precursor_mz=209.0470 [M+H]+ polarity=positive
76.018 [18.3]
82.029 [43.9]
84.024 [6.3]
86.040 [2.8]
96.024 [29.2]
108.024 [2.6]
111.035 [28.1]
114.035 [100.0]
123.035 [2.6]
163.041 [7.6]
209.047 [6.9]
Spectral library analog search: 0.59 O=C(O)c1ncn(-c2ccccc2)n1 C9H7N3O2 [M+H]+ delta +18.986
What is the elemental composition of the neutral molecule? C8H5FN4O2
Connectivity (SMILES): O=C(O)c1ncn(-c2ncccc2F)n1
MS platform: Orbitrap ID-X
CE: NCE 60
